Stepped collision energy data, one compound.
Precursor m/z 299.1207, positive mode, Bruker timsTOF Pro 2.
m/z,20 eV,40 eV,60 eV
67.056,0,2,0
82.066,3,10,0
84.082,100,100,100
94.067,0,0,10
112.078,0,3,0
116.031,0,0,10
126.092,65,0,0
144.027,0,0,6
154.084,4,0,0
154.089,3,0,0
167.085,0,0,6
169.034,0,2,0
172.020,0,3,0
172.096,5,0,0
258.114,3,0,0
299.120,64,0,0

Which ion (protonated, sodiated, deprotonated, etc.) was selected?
[M+H]+
Product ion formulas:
126.092 C7H12NO+; 84.082 C5H10N+
Which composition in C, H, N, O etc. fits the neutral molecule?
C14H16F2N2O3
What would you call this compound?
1-acetyl-N-(3,5-difluoro-2-hydroxyphenyl)-3-methylpyrrolidine-3-carboxamide
Assigned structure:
O=C(Nc1cc(F)cc(F)c1O)C1(C)CCN(C(C)=O)C1
